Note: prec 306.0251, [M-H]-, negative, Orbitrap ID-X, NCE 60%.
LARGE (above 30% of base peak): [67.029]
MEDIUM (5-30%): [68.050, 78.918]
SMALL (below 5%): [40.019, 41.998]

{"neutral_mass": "307.0320", "formula": "C13H14BrN3O", "precursor_ion": "C13H13BrN3O-", "fragments": "67.029 C3H3N2-", "groups": "amide; benzene ring; pyrazole; aryl bromide", "smiles": "CCn1nccc1C(=O)Nc1ccc(Br)c(C)c1"}
